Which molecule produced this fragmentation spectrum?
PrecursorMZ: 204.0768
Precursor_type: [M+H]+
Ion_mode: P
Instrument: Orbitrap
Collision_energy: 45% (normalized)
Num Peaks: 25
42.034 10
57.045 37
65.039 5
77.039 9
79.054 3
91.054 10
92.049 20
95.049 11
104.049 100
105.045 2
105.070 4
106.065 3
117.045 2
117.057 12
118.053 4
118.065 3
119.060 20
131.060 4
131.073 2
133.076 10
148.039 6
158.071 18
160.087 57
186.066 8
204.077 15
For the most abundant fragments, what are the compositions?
186.066 C10H8N3O+; 160.087 C9H10N3+; 158.071 C9H8N3+; 95.049 C6H7O+; 77.039 C6H5+
Formula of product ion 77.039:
C6H5+
Observed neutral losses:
H2O (water) to 186.066; CO2 (carbon dioxide) to 160.087; CH2O2 (formic acid (or H2O + CO)) to 158.071
Q: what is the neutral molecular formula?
C10H9N3O2
Annotation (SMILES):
Cn1cnc(-c2ccc(C(=O)O)cc2)n1
Identity:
4-(1-methyl-1H-1,2,4-triazol-3-yl)benzoic acid
